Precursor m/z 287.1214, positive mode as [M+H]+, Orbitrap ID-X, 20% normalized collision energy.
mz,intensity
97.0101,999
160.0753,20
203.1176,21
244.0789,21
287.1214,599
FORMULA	C16H18N2OS
FRAGMENTS	97.0101 C5H5S+
SMILES	O=c1cccc2n1CC1CC2CN(Cc2cccs2)C1
